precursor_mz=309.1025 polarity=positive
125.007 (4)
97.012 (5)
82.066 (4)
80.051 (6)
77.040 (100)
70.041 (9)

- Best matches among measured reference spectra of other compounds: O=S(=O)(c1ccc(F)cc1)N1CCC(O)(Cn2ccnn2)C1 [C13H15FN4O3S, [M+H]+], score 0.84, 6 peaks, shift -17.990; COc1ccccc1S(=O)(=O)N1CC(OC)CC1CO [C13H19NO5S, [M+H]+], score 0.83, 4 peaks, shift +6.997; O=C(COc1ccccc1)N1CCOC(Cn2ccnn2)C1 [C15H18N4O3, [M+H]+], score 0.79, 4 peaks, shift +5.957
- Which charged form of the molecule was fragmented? [M+H]+
- Neutral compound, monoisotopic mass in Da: 308.0943
- Possible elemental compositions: C13H16N4O3S (+3.0 ppm), C12H18ClF5O (-4.6 ppm), C9H16N4O8 (-5.2 ppm); 55 CHNOPSFCl formulas within 10 ppm
- Empirical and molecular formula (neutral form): C13H16N4O3S
- Give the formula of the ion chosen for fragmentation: C13H17N4O3S+
- Fragment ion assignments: 80.051 C5H6N+, 77.040 C6H5+, 70.041 C2H4N3+
- Motif-indicating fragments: 77.040 = phenyl
- Please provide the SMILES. O=S(=O)(c1ccccc1)N1CCC(O)(Cn2ccnn2)C1
- Instrument: Bruker timsTOF Pro 2
- Collision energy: 60 eV
- CCS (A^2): 168.7
